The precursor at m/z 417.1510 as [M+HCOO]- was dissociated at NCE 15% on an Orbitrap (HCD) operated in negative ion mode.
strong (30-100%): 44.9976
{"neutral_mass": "372.1522", "candidate_formulas": "C19H29ClO3S (+0.5 ppm), C18H21FN6S (-1.2 ppm), C15H19F3N6O2 (+1.7 ppm), C15H30FO5PS (-2.0 ppm); 48 CHNOPSFCl formulas within 5 ppm", "formula": "C15H19F3N6O2", "smiles": "C(C)(C)(C)OC(=O)N1CCN(c2ccc3nnc(C(F)(F)F)n3n2)CC1"}
